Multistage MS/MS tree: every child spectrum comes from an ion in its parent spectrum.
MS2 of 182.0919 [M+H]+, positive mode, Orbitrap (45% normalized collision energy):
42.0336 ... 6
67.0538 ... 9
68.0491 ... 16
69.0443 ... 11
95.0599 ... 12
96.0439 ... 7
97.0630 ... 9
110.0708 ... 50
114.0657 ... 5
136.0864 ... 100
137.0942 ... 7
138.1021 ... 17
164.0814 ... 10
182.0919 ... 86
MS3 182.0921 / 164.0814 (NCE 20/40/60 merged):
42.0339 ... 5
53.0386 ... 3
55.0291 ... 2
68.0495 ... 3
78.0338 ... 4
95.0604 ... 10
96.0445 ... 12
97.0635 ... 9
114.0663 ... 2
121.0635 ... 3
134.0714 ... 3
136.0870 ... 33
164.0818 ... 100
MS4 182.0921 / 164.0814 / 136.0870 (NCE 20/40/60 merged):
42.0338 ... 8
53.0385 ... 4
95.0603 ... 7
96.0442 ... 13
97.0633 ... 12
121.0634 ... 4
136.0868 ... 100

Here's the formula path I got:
C8H12N3O2+, minus H2O gives C8H10N3O+, minus CO gives C7H10N3+
formula: C8H11N3O2
smiles: Cc1nc2n(n1)CC(C(=O)O)CC2
